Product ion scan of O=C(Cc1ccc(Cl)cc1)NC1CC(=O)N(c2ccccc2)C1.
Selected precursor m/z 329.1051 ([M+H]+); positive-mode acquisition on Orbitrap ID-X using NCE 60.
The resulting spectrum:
ion 104.0492: 15; ion 115.0540: 3; ion 117.0571: 9; ion 118.0649: 4; ion 125.0151: 2; ion 130.0650: 3; ion 132.0806: 39; ion 160.0757: 100
